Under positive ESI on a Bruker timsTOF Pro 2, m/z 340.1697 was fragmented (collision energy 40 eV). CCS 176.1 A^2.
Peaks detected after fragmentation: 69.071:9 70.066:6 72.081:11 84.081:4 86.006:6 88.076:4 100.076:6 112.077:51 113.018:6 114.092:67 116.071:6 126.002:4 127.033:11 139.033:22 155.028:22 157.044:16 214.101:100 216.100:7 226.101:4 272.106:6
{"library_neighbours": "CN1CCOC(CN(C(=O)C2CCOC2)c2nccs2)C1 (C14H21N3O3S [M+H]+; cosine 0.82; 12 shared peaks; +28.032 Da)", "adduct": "[M+H]+", "candidate_formulas": "C16H25N3O3S (+2.2 ppm), C9H22FN9O2S (+6.8 ppm), C16H28ClF2NS (+7.4 ppm); 42 CHNOPSFCl formulas within 10 ppm", "formula": "C16H25N3O3S", "fragments": "214.101 C9H16N3OS+, 157.044 C6H9N2OS+, 155.028 C6H7N2OS+, 139.033 C6H7N2S+, 127.033 C5H7N2S+, 114.092 C6H12NO+, 112.077 C6H10NO+, 72.081 C4H10N+", "smiles": "CN1CCOC(CN(C(=O)COC2CCCC2)c2nccs2)C1"}
